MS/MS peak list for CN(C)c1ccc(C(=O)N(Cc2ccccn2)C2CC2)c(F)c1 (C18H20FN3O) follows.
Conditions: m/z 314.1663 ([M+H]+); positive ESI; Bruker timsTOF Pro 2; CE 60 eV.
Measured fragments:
77.0396[177] 91.0548[162] 95.0295[136] 96.0373[100] 97.0453[521]
109.0453[421] 110.0511[256] 111.0602[79] 117.0578[100] 118.0654[145]
122.0407[169] 123.0485[581] 136.0565[59] 137.0640[62] 138.0719[333]
166.0669[999]
